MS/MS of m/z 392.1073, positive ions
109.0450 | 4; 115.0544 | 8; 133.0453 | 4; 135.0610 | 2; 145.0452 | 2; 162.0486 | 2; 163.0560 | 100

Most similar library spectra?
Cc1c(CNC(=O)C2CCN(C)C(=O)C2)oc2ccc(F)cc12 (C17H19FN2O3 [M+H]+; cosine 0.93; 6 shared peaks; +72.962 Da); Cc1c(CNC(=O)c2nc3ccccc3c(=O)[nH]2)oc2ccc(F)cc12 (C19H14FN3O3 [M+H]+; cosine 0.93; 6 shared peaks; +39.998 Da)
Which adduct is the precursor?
[M+H]+
Best-fit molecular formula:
C18H18FN3O4S
Is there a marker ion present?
109.0450 = fluorobenzyl
functional_groups:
sulfonamide; urea; benzene ring; aryl fluoride
Report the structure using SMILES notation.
CC12CC(NC(=O)N1Cc1ccc(S(N)(=O)=O)cc1)c1cc(F)ccc1O2
Instrument:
Bruker timsTOF Pro 2
Collision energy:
60 eV
CCS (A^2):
190.8
